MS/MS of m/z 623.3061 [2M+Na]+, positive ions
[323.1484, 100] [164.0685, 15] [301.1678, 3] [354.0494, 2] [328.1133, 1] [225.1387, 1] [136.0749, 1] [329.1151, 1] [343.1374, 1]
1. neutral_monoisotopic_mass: 300.1586
2. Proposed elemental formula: C16H20N4O2
3. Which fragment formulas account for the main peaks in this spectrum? 323.1484 C16H20N4NaO2+; 164.0685 C7H11NNaO2+
4. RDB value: 9
5. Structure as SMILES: c1cccc(-c2cn(CC(=O)N3CCCC3COC)nn2)c1
6. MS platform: Bruker timsTOF Pro 2
7. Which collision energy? stepped 20/40/60 eV
8. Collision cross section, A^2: 237.8
